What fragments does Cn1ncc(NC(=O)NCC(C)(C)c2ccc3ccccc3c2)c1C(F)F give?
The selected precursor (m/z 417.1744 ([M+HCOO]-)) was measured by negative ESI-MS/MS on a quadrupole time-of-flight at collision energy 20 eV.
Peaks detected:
Mass	INTENSITY
126.048	2.5
146.054	5.6
331.157	21.2
351.162	6.5
371.169	100.0
Collision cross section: 201.7
